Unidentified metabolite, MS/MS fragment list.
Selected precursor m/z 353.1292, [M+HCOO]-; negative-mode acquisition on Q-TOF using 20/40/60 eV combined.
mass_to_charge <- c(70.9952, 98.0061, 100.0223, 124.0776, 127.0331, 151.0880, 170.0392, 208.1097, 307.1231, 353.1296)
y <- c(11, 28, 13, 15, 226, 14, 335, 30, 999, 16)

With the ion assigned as [M+HCOO]-, the free molecule has mass 353.1292 - 44.9982 = 308.1310.
Formula: C14H20N4O2S, +1.0 ppm, RDBE 7 (one of 34 candidates at 10 ppm).
How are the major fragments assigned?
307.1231 C14H19N4O2S-, loss of formic acid from the adduct (CH2O2)
170.0392 C6H8N3OS-, loss of C9H13NO3
127.0331 C5H7N2S-, loss of C10H14N2O4
Portions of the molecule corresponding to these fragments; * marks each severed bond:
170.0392 *NC(=O)NCc1scnc1C
127.0331 *NCc1scnc1C
Top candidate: 3-[(3,5-diethyl-1,2-oxazol-4-yl)methyl]-1-[(4-methyl-1,3-thiazol-5-yl)methyl]urea, C14H20N4O2S, SMILES CCc1noc(CC)c1CNC(=O)NCc1scnc1C
